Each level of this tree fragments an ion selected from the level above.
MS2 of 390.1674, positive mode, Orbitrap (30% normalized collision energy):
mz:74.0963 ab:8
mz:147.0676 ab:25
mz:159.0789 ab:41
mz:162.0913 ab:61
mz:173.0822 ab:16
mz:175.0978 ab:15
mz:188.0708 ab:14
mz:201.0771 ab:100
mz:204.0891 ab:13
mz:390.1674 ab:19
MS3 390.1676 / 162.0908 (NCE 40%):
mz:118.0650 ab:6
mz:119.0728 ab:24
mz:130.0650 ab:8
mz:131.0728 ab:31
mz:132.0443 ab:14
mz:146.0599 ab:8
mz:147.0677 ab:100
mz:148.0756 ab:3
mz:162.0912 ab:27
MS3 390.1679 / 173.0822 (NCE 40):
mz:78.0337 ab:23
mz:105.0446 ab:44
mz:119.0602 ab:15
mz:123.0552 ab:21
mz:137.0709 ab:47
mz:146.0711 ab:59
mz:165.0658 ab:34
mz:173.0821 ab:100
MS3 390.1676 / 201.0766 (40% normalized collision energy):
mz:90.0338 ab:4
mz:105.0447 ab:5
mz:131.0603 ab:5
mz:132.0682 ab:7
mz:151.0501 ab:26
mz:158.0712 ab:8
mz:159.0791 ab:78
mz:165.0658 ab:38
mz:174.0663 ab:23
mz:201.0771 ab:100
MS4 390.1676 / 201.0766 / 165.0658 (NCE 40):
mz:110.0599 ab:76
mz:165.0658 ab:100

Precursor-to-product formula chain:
C20H20N7O2+, minus C11H11N3O2 gives C9H9N4+
C20H20N7O2+, minus C10H11N3O gives C10H9N4O+
Adduct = [M+H]+
Formula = C20H19N7O2
Smiles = c1(-n2ccnc2)cc(CNC(=O)c2nnn(-c3ccc(OC)cc3)c2C)ccn1
